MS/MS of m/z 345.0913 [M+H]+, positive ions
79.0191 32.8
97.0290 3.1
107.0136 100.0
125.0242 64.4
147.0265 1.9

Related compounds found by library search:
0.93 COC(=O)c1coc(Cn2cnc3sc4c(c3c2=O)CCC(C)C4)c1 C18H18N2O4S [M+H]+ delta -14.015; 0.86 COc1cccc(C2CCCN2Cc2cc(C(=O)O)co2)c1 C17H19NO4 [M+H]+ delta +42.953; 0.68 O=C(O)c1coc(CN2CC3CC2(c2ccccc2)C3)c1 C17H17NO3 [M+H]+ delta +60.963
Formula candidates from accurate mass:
C17H16N2O4S (+2.7 ppm), C18H17O5P (+7.7 ppm), C8H15F3N8S2 (+7.9 ppm); 105 CHNOPSFCl formulas within 10 ppm
Neutral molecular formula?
C17H16N2O4S
Write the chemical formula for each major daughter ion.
125.0242 C6H5O3+; 107.0136 C6H3O2+; 97.0290 C5H5O2+; 79.0191 C5H3O+
Connectivity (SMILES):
CC1CCc2c(sc3ncn(Cc4cc(C(=O)O)co4)c(=O)c23)C1
Which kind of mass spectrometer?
Bruker timsTOF Pro 2
Collision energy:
60 eV
CCS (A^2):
185.2
